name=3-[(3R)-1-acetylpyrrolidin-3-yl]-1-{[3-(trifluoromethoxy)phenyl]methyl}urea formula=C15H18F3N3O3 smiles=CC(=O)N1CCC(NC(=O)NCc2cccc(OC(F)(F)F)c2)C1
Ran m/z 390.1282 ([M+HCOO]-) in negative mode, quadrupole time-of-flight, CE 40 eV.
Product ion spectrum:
peaks = [(84.9900, 1.000, "CF3O-"), (110.0713, 0.105, "C5H8N3-"), (111.0559, 0.198, "C5H7N2O-"), (152.0824, 0.309, "C7H10N3O-"), (188.0327, 0.077, "C8H5F3NO-"), (216.0273, 0.248, "C9H5F3NO2-"), (302.1124, 0.102, "C13H15F3N3O2-"), (344.1206, 0.136, "C15H17F3N3O3-")]
Collision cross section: 203.1
